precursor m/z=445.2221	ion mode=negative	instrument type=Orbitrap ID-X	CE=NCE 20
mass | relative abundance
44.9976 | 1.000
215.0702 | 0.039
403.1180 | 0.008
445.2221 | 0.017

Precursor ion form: [M+HCOO]-
Empirical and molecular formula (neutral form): C24H32O5
Ring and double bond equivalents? 9
Likely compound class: Lipids and lipid-like molecules / Steroids and steroid derivatives
How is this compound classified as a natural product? Terpenoids / Steroids
Which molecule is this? Desacetylcinobufagin
Tentative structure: CC12CCC(O)CC1CCC1C2CCC2(C)C(c3ccc(=O)oc3)C(O)C3OC132
Reported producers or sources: Bufo bufo, Bufo gargarizans
